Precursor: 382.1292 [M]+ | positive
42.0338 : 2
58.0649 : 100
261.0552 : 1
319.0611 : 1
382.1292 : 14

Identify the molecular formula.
C21H20NO6+
Which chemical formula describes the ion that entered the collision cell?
C21H20NO6+
What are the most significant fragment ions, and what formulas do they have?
58.0649 C3H8N+
Diagnostic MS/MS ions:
58.0649 = dimethyliminium
Name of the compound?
l-Bicuculline (methobromide)
Canonical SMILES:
c1cc2c(c3c1C(C1c4cc5c(cc4CC[N+]1(C)C)OCO5)OC3=O)OCO2
Which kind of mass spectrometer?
Orbitrap ID-X
Collision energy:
stepped or merged NCE 20/30/60
